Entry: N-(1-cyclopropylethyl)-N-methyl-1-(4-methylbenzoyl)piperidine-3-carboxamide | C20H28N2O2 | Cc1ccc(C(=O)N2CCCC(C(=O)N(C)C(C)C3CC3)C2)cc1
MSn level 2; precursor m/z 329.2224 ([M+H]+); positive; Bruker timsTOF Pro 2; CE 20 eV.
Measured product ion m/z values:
[
261.160	1.00 [C15H21N2O2+]
230.118	0.23 [C14H16NO2+]
329.222	0.19 [C20H29N2O2+]
119.050	0.14 [C8H7O+]
125.108	0.07 [C7H13N2+]
]
